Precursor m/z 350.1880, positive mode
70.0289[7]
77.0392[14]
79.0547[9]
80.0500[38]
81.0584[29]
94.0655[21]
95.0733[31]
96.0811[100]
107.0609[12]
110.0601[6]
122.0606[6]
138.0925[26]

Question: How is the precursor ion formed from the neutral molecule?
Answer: [M+H]+
Question: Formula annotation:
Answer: C18H24FN3O3
Question: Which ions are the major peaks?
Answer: 96.0811 C6H10N+; 95.0733 C6H9N+; 94.0655 C6H8N+; 81.0584 C5H7N+; 80.0500 C5H6N+
Question: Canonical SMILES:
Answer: c1ccc(OC(C)CNC(=O)NC(C)Cc2c(C)noc2C)c(F)c1
Question: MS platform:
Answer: Bruker timsTOF Pro 2
Question: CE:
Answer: 60 eV
Question: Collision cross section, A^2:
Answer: 178.4
